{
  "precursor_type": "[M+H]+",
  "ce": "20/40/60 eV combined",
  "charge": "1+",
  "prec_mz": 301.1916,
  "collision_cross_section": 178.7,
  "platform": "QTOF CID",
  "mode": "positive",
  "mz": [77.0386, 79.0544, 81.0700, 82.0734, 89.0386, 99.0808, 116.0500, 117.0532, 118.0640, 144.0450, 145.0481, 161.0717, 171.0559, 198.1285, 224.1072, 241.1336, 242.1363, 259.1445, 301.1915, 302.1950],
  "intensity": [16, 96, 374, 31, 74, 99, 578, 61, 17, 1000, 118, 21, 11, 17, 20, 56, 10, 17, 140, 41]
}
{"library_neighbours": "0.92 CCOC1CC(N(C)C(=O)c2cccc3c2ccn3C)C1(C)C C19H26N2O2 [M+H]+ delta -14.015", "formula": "C18H24N2O2", "precursor_ion": "C18H25N2O2+", "fragments": "144.0450 C9H6NO+; 116.0500 C8H6N+; 81.0700 C6H9+", "smiles": "CC(C)OC1CC(NC(=O)c2cccc3cc[nH]c23)C1(C)C"}
